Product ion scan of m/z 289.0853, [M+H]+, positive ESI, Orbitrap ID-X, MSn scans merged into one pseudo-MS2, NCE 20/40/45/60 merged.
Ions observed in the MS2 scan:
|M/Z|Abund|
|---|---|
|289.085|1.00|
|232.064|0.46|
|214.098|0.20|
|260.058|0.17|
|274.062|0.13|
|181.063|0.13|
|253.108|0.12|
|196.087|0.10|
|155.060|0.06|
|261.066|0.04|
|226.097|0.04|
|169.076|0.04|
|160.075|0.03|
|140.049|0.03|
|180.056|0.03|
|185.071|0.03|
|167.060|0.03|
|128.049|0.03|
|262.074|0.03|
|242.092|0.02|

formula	C14H13ClN4O
smiles	Cc1ccc2c(c1)C(=O)N(C)c1cnc(Cl)nc1N2C
